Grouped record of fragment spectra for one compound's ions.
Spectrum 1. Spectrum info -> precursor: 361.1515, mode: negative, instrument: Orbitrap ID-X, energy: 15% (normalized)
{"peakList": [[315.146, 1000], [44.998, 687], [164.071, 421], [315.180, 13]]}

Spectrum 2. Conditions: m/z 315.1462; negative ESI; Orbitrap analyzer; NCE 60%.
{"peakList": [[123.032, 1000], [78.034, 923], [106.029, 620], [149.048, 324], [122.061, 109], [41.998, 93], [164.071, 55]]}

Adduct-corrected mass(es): 316.1533 from 361.1515 as [M+HCOO]-, 316.1535 from 315.1462 as [M-H]-.
Empirical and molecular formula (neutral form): C16H20N4O3. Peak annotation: from the [M+HCOO]- precursor, 315.146 C16H19N4O3-, 164.071 C9H10NO2-. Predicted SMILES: CCc1nn(C)cc1NC(=O)Nc1ccc2c(c1)OC(C)(C)O2.
